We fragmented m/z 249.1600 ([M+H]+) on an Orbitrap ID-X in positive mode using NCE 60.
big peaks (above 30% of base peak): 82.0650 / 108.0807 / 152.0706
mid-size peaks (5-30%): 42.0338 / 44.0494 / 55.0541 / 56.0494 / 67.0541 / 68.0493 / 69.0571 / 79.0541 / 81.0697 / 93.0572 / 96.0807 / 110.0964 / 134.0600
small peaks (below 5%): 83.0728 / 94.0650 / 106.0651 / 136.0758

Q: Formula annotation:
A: C14H20N2O2
Q: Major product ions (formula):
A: 152.0706 C8H10NO2+; 108.0807 C7H10N+; 82.0650 C5H8N+
Q: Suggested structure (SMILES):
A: Cc1cc(C(=O)O)c(C)n1C1CN2CCC1CC2
